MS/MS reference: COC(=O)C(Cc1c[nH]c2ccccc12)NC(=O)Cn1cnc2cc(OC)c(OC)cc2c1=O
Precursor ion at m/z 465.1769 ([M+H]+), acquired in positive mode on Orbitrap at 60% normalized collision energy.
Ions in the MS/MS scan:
large (30-100%): 219.0765; 189.0659
medium (5-30%): 192.0656; 190.0499
small (0-5%): 247.0716; 220.0835; 207.0765; 160.0757; 144.0807; 130.0651
